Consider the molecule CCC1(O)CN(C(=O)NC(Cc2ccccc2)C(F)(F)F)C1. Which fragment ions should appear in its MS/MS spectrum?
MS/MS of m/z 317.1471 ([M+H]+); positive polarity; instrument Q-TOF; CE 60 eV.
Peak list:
**s > 30 %** 84.0814 [C5H10N+] 109.0451
**m 5–30 %** 68.0503 [C4H6N+] 69.0576 [C4H7N+] 83.0296 91.0548 [C7H7+] 101.0391 [C8H5+] 103.0552 128.0500 [C9H6N+] 133.0453 [C9H6F+] 145.0523 [C9H7NO+] 158.0404 178.0466 [C10H6F2N+]
**w ≤ 5 %** 67.0555 [C5H7+] 90.0474 98.0220 [C2H3F3N+] 104.0590 118.0409 146.0588 [C9H8NO+] 148.0566
